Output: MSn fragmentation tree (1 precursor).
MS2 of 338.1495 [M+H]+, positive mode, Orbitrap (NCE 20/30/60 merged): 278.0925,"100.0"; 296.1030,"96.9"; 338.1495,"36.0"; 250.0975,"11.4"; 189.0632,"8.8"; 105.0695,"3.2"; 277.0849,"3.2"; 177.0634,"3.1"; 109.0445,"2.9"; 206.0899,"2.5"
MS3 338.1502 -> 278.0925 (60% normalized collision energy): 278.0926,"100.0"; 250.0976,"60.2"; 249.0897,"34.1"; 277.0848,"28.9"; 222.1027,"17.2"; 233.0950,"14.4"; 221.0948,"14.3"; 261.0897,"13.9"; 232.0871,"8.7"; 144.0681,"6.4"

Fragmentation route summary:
C19H20N3O3+ -(C3H8O)-> C16H12N3O2+
1. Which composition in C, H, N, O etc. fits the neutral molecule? C19H19N3O3
2. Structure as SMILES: Cc1ccc2c(Nc3ccc(O)cc3)c(C(=O)OC(C)C)cnc2n1
3. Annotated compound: PROPAN-2-YL 4-[(4-HYDROXYPHENYL)AMINO]-7-METHYL-1,8-NAPHTHYRIDINE-3-CARBOXYLATE
